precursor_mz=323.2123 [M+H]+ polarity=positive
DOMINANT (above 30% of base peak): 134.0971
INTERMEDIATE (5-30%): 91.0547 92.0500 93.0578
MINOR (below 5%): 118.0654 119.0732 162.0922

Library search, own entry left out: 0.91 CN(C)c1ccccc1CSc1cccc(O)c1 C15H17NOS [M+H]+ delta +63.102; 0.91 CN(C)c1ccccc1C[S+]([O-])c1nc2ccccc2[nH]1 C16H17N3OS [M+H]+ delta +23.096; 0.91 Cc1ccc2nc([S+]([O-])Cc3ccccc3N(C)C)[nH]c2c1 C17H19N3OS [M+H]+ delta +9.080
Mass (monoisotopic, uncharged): 322.2045
Possible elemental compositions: C21H26N2O (+1.6 ppm), C19H31O2P (-3.5 ppm), C13H30N4O3S (+3.6 ppm), C15H28F2N2O3 (-5.5 ppm); 17 CHNOPSFCl formulas within 10 ppm
What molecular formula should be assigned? C21H26N2O
Exercise: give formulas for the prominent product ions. 134.0971 C9H12N+, 119.0732 C8H9N+, 118.0654 C8H8N+, 93.0578 C6H7N+, 92.0500 C6H6N+, 91.0547 C7H7+
Double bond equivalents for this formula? 10
SMILES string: C(C)CC(C(=O)NCC1(c2ccccc2)CCC1)c1ccccn1
Instrument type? Bruker timsTOF Pro 2
Collision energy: 40 eV
CCS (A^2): 181.5
